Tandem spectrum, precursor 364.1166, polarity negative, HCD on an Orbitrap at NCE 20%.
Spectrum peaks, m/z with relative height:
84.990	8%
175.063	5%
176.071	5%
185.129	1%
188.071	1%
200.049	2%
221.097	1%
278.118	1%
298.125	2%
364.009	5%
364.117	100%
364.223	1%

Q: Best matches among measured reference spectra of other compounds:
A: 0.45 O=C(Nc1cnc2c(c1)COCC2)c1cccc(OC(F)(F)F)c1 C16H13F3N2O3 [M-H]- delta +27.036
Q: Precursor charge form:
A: [M-H]-
Q: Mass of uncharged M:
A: 365.1239
Q: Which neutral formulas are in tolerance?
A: C19H18F3NO3 (0.0 ppm), C10H21ClN9O2P (-1.5 ppm), C11H22F3N3O5S (+1.8 ppm), C15H28NO3PS2 (-2.6 ppm), C15H25FNO4PS (+3.5 ppm); 49 CHNOPSFCl formulas within 5 ppm
Q: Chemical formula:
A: C19H18F3NO3
Q: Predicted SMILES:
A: CN(Cc1cccc(O)c1)C(=O)C1CC1c1ccccc1OC(F)(F)F
